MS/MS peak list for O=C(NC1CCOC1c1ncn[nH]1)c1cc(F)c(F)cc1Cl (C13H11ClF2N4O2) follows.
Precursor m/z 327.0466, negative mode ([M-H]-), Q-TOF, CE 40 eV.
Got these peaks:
{"peaks": [[82.042, 3], [96.021, 7, "C3H2N3O-"], [106.041, 17, "C5H4N3-"], [108.056, 14, "C5H6N3-"], [136.052, 6], [146.982, 3, "C6H2ClF2-"], [179.058, 100, "C7H7N4O2-"]]}
Collision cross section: 170.9
